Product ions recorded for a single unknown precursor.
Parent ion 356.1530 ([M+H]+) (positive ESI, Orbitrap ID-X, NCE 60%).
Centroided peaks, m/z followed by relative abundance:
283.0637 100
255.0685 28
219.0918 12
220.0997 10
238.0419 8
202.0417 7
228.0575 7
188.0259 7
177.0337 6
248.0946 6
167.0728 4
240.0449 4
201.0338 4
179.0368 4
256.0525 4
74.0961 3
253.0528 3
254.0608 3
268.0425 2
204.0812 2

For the [M+H]+ case the neutral comes to 356.1530 - 1.0073 = 355.1457 Da.
formula_candidates=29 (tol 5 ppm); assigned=C20H22ClN3O; error=+1.6 ppm; rdbe=11
Product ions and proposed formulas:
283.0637 C16H12ClN2O+, loss of diethylamine (C4H11N)
255.0685 C15H12ClN2+, loss of C5H11NO
238.0419 C15H9ClN+, loss of C5H14N2O
220.0997 C15H12N2+, loss of C5H11ClNO
219.0918 C15H11N2+, loss of C5H12ClNO
179.0368 C9H8ClN2+, loss of C11H15NO
74.0961 C4H12N+, loss of C16H11ClN2O
Annotation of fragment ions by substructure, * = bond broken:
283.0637 *Cc1cc(Nc2ccnc3cc(Cl)ccc23)ccc1O
255.0685 *c1ccc(Nc2ccnc3cc(Cl)ccc23)cc1*
179.0368 *Nc1ccnc2cc(Cl)ccc12
74.0961 *N(CC)CC
The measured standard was amodiaquine (C20H22ClN3O), SMILES C(C)N(CC)Cc1cc(Nc2ccnc3cc(Cl)ccc23)ccc1O.
